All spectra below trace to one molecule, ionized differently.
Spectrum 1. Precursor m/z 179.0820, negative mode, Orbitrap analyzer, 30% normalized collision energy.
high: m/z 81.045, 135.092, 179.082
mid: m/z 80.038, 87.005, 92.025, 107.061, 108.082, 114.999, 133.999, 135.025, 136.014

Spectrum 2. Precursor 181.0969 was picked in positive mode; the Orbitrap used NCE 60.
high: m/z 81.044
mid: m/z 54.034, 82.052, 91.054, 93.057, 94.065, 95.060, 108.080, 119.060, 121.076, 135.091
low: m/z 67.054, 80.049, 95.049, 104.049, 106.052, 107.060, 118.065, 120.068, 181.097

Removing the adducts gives 180.0893 from 179.0820 as [M-H]-, 180.0896 from 181.0969 as [M+H]+.
1. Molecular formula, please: C9H12N2O2
2. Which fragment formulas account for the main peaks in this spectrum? from the [M+H]+ precursor, 135.091 C8H11N2+, 121.076 C7H9N2+, 94.065 C6H8N+, 82.052 C4H6N2+, 81.044 C4H5N2+
3. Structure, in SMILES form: O=C(O)CC1CCn2cncc2C1
